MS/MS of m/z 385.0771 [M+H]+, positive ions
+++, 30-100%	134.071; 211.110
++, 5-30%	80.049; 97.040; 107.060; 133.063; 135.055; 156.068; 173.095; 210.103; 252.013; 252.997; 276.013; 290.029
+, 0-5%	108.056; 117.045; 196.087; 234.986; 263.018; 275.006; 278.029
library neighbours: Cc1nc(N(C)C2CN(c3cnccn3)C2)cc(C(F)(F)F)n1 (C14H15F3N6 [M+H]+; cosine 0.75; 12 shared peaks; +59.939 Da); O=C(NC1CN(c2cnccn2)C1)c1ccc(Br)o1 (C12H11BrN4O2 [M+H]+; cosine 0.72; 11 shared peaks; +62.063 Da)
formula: C17H17BrN6
fragments: 290.029 C13H13BrN3+; 276.013 C12H11BrN3+; 252.013 C10H11BrN3+; 211.110 C13H13N3+; 210.103 C13H12N3+; 173.095 C10H11N3+; 134.071 C7H8N3+; 107.060 C6H7N2+
smiles: c1(C)nc2nc(NC3CN(c4cnccn4)C3)ccc2c(C)c1Br
name: 6-bromo-5,7-dimethyl-N-[1-(pyrazin-2-yl)azetidin-3-yl]-1,8-naphthyridin-2-amine
instrument: Orbitrap ID-X
collision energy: NCE 60%
